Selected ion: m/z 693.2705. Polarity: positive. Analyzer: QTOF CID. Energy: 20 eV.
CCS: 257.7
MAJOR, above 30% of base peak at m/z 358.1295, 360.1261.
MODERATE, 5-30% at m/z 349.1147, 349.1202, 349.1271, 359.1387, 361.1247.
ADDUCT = [2M+Na]+
NEUTRAL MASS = 335.1401
FORMULA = C17H22ClN3O2
PRECURSOR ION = C34H44Cl2N6NaO4+
